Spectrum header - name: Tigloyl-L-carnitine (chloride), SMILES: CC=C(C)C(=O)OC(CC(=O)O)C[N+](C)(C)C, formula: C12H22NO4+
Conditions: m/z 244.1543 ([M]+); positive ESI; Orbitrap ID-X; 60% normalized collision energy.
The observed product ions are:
# intense (over 30%)
85.028
# moderate (5 to 30%)
55.054; 57.033
# faint (up to 5%)
60.080; 83.049
